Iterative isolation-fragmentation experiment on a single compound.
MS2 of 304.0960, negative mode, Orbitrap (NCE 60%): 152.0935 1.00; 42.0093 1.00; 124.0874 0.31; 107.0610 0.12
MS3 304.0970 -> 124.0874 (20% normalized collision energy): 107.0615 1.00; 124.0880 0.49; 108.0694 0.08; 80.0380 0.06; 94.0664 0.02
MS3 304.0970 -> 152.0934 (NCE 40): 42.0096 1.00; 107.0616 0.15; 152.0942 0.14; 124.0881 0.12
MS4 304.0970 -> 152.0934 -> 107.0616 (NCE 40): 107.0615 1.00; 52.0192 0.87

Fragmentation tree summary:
C14H15ClN5O- -(C8H5ClN2O)-> C6H10N3-
C14H15ClN5O- -(C8H5ClO)-> C6H10N5- -(H3N3)-> C6H7N2-
Selected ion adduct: [M-H]-
Provide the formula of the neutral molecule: C14H16ClN5O
In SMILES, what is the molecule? O=C(Cc1cccc(Cl)c1)N1CCCC(c2nn[nH]n2)C1
